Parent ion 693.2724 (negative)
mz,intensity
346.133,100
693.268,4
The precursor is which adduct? [2M-H]-. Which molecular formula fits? C16H18FN5O3. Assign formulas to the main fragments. 346.133 C16H17FN5O3-. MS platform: Bruker timsTOF Pro 2. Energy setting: 20 eV. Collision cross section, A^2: 248.7.
